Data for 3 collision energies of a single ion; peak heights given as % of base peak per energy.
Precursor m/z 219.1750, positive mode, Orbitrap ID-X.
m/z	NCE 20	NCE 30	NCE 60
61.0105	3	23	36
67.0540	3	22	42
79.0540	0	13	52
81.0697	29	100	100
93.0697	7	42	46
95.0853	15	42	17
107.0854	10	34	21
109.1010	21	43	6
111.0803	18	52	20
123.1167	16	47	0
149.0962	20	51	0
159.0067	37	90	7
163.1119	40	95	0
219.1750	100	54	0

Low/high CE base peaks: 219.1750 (C15H23O+) / 81.0697 (C6H9+).
1. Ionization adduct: [M+H]+
2. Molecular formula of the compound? C15H22O
3. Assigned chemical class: Lipids and lipid-like molecules > Prenol lipids > Sesquiterpenoids
4. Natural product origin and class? Terpenoids; Sesquiterpenoids; Eremophilane sesquiterpenoids
5. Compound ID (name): Nootkatone
6. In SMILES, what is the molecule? C=C(C)C1CCC2=CC(=O)CC(C)C2(C)C1
